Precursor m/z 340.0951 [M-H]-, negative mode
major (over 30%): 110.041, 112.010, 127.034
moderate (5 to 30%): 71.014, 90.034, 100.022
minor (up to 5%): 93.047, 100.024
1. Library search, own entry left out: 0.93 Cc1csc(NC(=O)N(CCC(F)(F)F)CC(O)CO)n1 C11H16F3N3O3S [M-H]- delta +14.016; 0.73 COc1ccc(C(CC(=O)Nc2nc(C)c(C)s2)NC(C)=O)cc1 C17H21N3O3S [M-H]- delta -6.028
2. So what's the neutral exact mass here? 341.1021
3. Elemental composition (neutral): C12H18F3N3O3S
4. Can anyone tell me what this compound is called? 3-[(2S)-2,3-dihydroxypropyl]-1-(4,5-dimethyl-1,3-thiazol-2-yl)-3-(3,3,3-trifluoropropyl)urea
5. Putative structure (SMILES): Cc1nc(NC(=O)N(CCC(F)(F)F)CC(O)CO)sc1C
6. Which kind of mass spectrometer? Bruker timsTOF Pro 2
7. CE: 60 eV
8. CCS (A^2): 177.4
